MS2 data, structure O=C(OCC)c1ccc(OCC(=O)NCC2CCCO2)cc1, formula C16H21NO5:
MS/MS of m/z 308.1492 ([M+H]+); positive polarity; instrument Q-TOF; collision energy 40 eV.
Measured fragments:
HIGH, > 30 %: 67.055 [C5H7+], 79.055 [C6H7+], 85.065 [C5H9O+], 103.018 [C7H3O+], 107.050 [C7H7O+], 121.029 [C7H5O2+], 149.060 [C9H9O2+], 151.040 [C8H7O3+], 177.067, 179.071 [C10H11O3+]
MID, 5–30 %: 77.039 [C6H5+], 123.044 [C7H7O2+]
